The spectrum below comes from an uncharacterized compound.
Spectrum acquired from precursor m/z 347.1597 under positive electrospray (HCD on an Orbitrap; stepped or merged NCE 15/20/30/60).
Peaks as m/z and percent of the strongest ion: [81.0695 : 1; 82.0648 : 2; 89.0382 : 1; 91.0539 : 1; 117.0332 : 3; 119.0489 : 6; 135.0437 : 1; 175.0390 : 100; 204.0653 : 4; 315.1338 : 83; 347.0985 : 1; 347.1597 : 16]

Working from [M+H]+: M = 347.1597 - 1.0073 = 346.1524 Da.
Accurate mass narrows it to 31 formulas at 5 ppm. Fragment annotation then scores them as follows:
C16H24F2N2O2S -0.7 ppm, 100%
C18H22N2O5 -1.3 ppm, 100%
C9H24FN6O5P -1.6 ppm, 94%
Rather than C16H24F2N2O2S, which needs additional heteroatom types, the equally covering C18H22N2O5 is selected (-1.3 ppm, RDBE 9).
The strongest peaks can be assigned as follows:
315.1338 C17H19N2O4+, loss of methanol (CH4O)
204.0653 C11H10NO3+, loss of C7H13NO2
175.0390 C10H7O3+, loss of C8H16N2O2
119.0489 C8H7O+, loss of C10H16N2O4
Explained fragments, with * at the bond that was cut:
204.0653 *CNC(=O)c1cc2cccc(OC)c2o1
175.0390 *C(=O)c1cc2cccc(OC)c2o1
119.0489 *c1cc2cccc(*)c2o1
Structure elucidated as COC(=O)N1CCC(CNC(=O)c2cc3cccc(OC)c3o2)CC1; its formula is C18H22N2O5.
